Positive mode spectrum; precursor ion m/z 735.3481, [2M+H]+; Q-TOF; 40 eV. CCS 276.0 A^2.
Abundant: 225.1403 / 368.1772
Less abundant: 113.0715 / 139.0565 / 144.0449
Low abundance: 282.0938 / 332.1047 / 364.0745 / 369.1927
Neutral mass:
367.1696
Which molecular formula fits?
C21H22FN3O2
Suggested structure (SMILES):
COc1ccc(CN2CCN(C(=O)c3c[nH]c4ccccc34)CC2)cc1F
